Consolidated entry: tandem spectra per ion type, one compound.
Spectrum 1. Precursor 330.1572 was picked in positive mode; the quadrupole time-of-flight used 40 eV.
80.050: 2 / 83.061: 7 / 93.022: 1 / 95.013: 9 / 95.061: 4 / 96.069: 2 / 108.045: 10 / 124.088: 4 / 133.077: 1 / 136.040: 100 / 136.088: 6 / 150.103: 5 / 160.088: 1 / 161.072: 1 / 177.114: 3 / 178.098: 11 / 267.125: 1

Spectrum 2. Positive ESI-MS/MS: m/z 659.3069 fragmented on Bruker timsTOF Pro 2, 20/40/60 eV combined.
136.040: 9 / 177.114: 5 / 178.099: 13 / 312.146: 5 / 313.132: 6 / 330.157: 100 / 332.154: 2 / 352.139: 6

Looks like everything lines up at 329.1499 from 330.1572 as [M+H]+; 329.1498 from 659.3069 as [2M+H]+ neutral.
{"formula": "C16H19N5O3", "fragments": "from the [2M+H]+ precursor, 330.157 C16H20N5O3+; 312.146 C16H18N5O2+; 178.099 C9H12N3O+; 177.114 C9H13N4+; 136.040 C7H6NO2+", "smiles": "COc1ccc(C(=O)NC2CCC(=O)NC2c2nccn2C)cn1"}
